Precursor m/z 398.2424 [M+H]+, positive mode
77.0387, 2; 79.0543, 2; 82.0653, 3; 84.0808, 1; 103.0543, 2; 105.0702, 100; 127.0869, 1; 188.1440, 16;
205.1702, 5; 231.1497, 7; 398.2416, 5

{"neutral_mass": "397.2341", "formula": "C21H30F3N3O", "fragments": "231.1497 C14H19N2O+; 205.1702 C13H21N2+; 105.0702 C8H9+", "diagnostic_ions": "77.0387 = phenyl", "groups": "tertiary amine, urea, benzene ring, piperidine, trifluoromethyl", "smiles": "c1(C)ccccc1CN1CCC(NC(=O)NC2CCC(C(F)(F)F)CC2)CC1", "instrument": "Bruker timsTOF Pro 2", "collision_energy": "40 eV", "ccs": "197.8"}
